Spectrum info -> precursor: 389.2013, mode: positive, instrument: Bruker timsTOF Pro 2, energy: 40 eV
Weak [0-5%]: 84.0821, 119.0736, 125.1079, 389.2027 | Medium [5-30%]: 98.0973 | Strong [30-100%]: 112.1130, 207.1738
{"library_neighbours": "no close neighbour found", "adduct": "[M+H]+", "candidate_formulas": "C18H22F2N8 (+1.2 ppm), C11H30FN8O2PS (+1.6 ppm), C20H28N4O2S (+1.9 ppm); 85 CHNOPSFCl formulas within 10 ppm", "formula": "C20H28N4O2S", "diagnostic_ions": "84.0821 = tetrahydropyridinium (piperidine type)", "smiles": "Cc1nn(CCN2CCCCC2)c(C)c1S(=O)(=O)N1CCc2ccccc21"}
